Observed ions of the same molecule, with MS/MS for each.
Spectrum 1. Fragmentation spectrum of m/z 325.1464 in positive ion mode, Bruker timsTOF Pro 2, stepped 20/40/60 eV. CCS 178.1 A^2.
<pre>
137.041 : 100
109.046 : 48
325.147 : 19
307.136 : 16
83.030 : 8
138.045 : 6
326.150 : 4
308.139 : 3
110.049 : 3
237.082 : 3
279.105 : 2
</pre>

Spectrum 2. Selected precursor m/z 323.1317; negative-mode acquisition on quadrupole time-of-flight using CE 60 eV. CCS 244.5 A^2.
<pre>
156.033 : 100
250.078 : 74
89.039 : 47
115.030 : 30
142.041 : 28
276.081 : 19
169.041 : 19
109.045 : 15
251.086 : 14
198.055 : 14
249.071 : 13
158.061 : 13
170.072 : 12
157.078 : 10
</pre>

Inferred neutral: 324.1391 from 325.1464 as [M+H]+; 324.1390 from 323.1317 as [M-H]-
Q: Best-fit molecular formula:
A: C18H17FN4O
Q: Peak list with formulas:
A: from the [M-H]- precursor, 198.055 C10H6N4O-; 170.072 C10H8N3-; 142.041 C8H4N3-; 109.045 C7H6F-; 89.039 C7H5-
Q: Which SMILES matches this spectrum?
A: CCc1n[nH]c(-c2ccccc2NC(=O)c2ccc(C)c(F)c2)n1
